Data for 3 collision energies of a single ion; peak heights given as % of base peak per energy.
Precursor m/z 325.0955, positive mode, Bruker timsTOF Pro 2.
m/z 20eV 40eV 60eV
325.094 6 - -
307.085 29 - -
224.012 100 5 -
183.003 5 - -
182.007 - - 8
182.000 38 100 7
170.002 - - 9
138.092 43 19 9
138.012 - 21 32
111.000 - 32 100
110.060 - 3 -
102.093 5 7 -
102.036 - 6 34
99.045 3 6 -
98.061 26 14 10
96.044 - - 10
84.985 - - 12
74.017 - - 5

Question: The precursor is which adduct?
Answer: [M+H]+
Question: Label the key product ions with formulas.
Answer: 307.085 C15H16ClN2O3+, 224.012 C10H7ClNO3+, 182.000 C8H5ClNO2+, 138.092 C8H12NO+, 138.012 C7H5ClN+, 102.036 C7H4N+, 98.061 C5H8NO+
Question: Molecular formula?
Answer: C15H17ClN2O4
Question: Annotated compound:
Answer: 3-(6-chloro-2-oxo-2,3-dihydro-1,3-benzoxazol-3-yl)-N-cyclopropyl-N-(2-hydroxyethyl)propanamide
Question: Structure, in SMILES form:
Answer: O=C(CCn1c(=O)oc2cc(Cl)ccc21)N(CCO)C1CC1
